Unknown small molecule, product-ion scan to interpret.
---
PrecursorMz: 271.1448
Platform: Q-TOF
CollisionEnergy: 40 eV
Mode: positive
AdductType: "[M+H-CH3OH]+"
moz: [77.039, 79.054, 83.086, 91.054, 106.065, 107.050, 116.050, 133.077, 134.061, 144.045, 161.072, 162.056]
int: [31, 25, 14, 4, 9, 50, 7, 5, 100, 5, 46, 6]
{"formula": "C17H22N2O3", "smiles": "COc1cc(C)ccc1OCc1noc(C2CCCCC2)n1"}
